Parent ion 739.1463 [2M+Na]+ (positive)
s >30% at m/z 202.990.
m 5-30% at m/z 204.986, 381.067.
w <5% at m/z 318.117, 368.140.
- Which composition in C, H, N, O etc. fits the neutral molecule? C21H14N2O2S
- Assign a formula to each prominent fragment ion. 381.067 C21H14N2NaO2S+
- Instrument: Bruker timsTOF Pro 2
- Collision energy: 60 eV
- CCS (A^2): 267.5
